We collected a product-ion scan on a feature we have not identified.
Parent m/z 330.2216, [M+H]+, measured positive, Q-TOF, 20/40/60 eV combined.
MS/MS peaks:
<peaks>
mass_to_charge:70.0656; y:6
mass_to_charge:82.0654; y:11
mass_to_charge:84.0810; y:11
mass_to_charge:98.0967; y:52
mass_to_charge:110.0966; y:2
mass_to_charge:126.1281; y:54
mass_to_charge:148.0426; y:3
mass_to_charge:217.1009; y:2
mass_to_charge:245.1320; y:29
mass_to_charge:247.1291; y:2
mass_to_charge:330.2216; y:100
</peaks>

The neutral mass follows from [M+H]+ as 330.2216 - 1.0073 = 329.2143 Da.
Formula: C16H31N3O2S, +1.9 ppm, RDBE 3 (one of 16 candidates at 10 ppm).
Identify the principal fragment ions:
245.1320 C11H21N2O2S+, loss of piperidine (C5H11N)
126.1281 C8H16N+, loss of C8H16N2O2S
98.0967 C6H12N+, loss of C10H20N2O2S
84.0810 C5H10N+, loss of C11H22N2O2S; tetrahydropyridinium (piperidine type)
82.0654 C5H8N+, loss of C11H24N2O2S
70.0656 C4H8N+, loss of C12H24N2O2S; pyrrolinium (proline/pyrrolidine immonium)
Assign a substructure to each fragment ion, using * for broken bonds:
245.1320 *CCCN1CCC(S(=O)(=O)N2CCCC2)C1
126.1281 *CCCN1CCCCC1
98.0967 *CN1CCCCC1
84.0810 *N1CCCCC1
The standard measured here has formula C16H31N3O2S and structure C1CCN(S(=O)(=O)C2CCN(CCCN3CCCCC3)C2)C1.
